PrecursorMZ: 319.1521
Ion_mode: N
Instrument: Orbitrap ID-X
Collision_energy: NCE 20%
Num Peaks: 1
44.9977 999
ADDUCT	[M+HCOO]-
PRECURSOR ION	C14H19N6O3-
FORMULA	C13H18N6O
GROUPS	urea; pyridine
SMILES	CC(C)(NC(N)=O)c1cn(CCc2cccnc2)nn1
